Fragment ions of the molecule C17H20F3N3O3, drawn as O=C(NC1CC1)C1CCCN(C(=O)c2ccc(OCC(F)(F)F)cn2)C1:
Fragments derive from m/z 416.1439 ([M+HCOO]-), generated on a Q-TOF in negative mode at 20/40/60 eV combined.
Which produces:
Tall, > 30 %: m/z 350.1325; 370.1381
Medium, 5–30 %: m/z 330.1278
Short, ≤ 5 %: m/z 93.0210; 136.0208; 147.0596; 156.0315; 322.1335; 416.1451
CCS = 189.9
